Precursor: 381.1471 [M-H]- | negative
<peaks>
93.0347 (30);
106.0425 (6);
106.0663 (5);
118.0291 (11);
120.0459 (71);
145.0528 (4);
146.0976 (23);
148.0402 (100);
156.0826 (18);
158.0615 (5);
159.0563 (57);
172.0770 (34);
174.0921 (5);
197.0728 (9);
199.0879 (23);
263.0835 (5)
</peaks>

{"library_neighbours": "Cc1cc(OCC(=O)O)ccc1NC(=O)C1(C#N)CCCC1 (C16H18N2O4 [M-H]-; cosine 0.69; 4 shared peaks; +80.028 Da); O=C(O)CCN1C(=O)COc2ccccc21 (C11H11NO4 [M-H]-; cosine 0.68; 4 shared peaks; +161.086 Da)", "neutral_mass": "382.1529", "formula": "C21H22N2O5", "fragments": "159.0563 C9H7N2O-; 148.0402 C8H6NO2-; 120.0459 C7H6NO-", "smiles": "Cc1ccc(N2CCCC2=O)c(C(=O)NCc2cccc(OCC(=O)O)c2)c1", "instrument": "Bruker timsTOF Pro 2", "collision_energy": "60 eV", "ccs": "192.4"}
